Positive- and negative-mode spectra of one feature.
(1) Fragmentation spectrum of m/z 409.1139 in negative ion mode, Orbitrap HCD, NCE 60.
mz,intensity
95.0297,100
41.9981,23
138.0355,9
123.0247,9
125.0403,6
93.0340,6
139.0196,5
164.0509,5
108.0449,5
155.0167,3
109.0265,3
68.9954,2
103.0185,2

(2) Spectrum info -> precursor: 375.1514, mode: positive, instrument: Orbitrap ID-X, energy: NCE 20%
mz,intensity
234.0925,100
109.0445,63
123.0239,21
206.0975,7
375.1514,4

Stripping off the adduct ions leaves 374.1445 from 409.1139 as [M+Cl]-; 374.1441 from 375.1514 as [M+H]+.
Question: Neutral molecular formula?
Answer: C20H20F2N2O3
Question: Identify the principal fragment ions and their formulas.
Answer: from the [M+Cl]- precursor, 138.0355 C7H5FNO-; 125.0403 C7H6FO-; 123.0247 C7H4FO-; 95.0297 C6H4F-; 41.9981 CNO-
Question: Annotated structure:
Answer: O=C(NOCc1ccc(F)cc1)C1CCCN(C(=O)c2ccc(F)cc2)C1
